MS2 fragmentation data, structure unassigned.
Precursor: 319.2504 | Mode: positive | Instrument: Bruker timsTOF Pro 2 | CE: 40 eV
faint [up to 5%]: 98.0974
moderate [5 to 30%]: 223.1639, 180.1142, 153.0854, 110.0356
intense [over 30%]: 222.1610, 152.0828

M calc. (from [M+H]+): 319.2504 - 1.0073 = 318.2431 Da
We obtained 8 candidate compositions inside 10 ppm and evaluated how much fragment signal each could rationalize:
C15H31FN4O2 +0.1 ppm, 2%
C16H35N2O2P -1.5 ppm, 2%
C17H35ClN2O -2.1 ppm, 2%
C18H30N4O +3.7 ppm, 93%
C11H27FN10 +8.5 ppm, 2%
Alternative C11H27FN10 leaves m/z 152.0828 unexplained; C18H30N4O annotates it as C7H10N3O+.
Best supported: C18H30N4O, mass error +3.7 ppm, RDBE 6.
How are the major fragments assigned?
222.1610 C12H20N3O+, loss of C6H11N
180.1142 C9H14N3O+, loss of C9H17N
152.0828 C7H10N3O+, loss of C11H21N
98.0974 C6H12N+, loss of C12H19N3O
Answer: C18H30N4O, CC1=CCCN(C(=O)Nc2cnn(CCC(C)C)c2C(C)C)C1
